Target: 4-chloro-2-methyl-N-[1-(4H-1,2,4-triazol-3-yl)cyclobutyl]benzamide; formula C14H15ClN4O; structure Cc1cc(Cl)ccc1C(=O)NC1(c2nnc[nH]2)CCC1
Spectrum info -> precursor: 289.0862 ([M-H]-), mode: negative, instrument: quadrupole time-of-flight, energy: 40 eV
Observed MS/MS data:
| mass/charge | intensity | Ion |
| :--- | :--- | :--- |
| 120.057 | 100 | C6H6N3- |
| 109.052 | 71 | C4H5N4- |
| 192.023 | 53 | C10H7ClNO- |
| 218.050 | 21 |  |
| 261.055 | 20 | C12H10ClN4O- |
| 93.021 | 18 | C3HN4- |
| 135.032 | 13 | C5H3N4O- |
| 168.023 | 8 | C8H7ClNO- |
| 193.017 | 8 |  |
| 92.025 | 7 | C4H2N3- |
| 68.025 | 6 | C2H2N3- |
| 125.017 | 5 | C7H6Cl- |
Collision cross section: 170.3
